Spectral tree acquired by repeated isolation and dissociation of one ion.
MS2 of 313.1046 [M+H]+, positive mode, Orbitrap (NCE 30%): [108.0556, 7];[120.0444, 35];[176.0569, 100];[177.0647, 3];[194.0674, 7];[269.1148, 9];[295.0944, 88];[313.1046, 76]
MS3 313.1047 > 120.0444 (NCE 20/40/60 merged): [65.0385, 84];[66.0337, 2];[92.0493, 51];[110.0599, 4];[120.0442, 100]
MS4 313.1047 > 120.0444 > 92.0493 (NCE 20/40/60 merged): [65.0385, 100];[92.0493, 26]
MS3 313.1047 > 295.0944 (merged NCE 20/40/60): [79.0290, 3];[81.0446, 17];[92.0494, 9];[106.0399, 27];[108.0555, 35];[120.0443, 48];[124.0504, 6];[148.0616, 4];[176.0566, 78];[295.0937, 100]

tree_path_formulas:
C14H13N6O3+ -(C7H7N5O2)-> C7H6NO+ -(CO)-> C6H6N+
C14H13N6O3+ -(H2O)-> C14H11N6O2+
Question: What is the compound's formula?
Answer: C14H12N6O3
Question: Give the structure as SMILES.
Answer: Nc1nc(=O)c2nc(CNc3ccc(C(=O)O)cc3)cnc2[nH]1
Question: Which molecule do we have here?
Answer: 4-[(2-amino-4-hydroxypteridin-6-yl)methylamino]benzoic acid
